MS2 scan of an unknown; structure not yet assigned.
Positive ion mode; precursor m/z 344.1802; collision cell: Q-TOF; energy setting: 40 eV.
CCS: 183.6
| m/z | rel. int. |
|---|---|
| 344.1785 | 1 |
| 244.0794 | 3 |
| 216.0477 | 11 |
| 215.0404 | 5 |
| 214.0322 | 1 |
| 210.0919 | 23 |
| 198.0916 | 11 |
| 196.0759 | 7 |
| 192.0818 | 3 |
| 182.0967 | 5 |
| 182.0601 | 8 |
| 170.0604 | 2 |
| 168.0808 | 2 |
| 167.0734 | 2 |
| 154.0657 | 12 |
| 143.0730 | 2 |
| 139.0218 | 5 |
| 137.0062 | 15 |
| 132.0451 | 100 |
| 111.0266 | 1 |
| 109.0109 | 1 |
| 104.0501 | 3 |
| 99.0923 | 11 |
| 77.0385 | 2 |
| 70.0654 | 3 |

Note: [M+H]+ assumed; M = 344.1802 - 1.0073 = 343.1729 Da.
43 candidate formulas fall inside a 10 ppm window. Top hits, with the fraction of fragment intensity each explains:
C11H27ClFN7S +2.3 ppm, 85%
C19H25N3OS +3.2 ppm, 100%
C21H23F2NO -5.4 ppm, 86%
C12H22FN9S +7.7 ppm, 86%
C10H24F2N7O2P +9.3 ppm, 90%
Note: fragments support C19H25N3OS best. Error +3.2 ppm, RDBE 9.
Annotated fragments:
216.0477 C12H10NOS+, loss of C7H16N2
154.0657 C11H8N+, loss of C8H18N2OS
137.0062 C7H5OS+, loss of C12H21N3
132.0451 C8H6NO+, loss of C11H20N2S
99.0923 C5H11N2+, loss of C14H15NOS
Substructures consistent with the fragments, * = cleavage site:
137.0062 *C(=O)c1sccc1CC
132.0451 *Cc1cccc(NC(*)=O)c1
99.0923 *N1CCN(C)CC1
Annotation: CCc1ccsc1C(=O)Nc1cccc(CN2CCN(C)CC2)c1, C19H25N3OS
